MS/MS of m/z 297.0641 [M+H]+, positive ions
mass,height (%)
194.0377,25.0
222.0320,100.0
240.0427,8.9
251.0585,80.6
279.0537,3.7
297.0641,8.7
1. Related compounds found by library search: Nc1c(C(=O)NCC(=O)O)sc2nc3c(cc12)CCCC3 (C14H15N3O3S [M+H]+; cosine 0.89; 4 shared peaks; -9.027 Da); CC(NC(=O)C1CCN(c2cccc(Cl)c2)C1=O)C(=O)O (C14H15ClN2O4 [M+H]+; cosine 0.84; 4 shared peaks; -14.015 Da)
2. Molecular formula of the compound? C13H13ClN2O4
3. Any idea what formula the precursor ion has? C13H14ClN2O4+
4. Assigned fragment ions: 251.0585 C12H12ClN2O2+; 222.0320 C11H9ClNO2+; 194.0377 C10H9ClNO+
5. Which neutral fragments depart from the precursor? CH2O2 (formic acid (or H2O + CO)) to 251.0585, C2H5NO2 (glycine) to 222.0320
6. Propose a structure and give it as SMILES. O=C(O)CNC(=O)C1CCN(c2cccc(Cl)c2)C1=O
7. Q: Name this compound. 2-{[1-(3-chlorophenyl)-2-oxopyrrolidin-3-yl]formamido}acetic acid
8. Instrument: Bruker timsTOF Pro 2
9. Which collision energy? 20 eV
10. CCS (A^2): 167.3
